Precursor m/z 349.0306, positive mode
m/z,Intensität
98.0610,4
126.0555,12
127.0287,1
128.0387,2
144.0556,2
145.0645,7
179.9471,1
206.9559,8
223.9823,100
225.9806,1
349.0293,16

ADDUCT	[M+H]+
FORMULA	C14H13BrN4O2
PRECURSOR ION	C14H14BrN4O2+
SMILES	CN1CCC(C(=O)Nc2ccc3cc(Br)cnc3n2)C1=O
INSTRUMENT	Bruker timsTOF Pro 2
COLLISION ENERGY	stepped 20/40/60 eV
